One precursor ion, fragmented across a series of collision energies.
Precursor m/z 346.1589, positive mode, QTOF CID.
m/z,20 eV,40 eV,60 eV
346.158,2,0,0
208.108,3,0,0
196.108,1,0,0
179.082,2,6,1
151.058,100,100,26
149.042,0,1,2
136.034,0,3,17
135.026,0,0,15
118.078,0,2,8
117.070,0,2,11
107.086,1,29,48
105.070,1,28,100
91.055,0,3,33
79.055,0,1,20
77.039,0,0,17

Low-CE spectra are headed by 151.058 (C9H11S+); high-CE spectra are headed by 105.070 (C8H9+).
1. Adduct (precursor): [M+H]+
2. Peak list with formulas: 151.058 C9H11S+; 136.034 C8H8S+; 135.026 C8H7S+; 107.086 C8H11+; 105.070 C8H9+; 91.055 C7H7+; 77.039 C6H5+
3. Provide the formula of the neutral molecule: C18H23N3O2S
4. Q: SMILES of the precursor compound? CSc1cc(C)ccc1CNC(=O)c1c(C)nc(C(C)C)[nH]c1=O
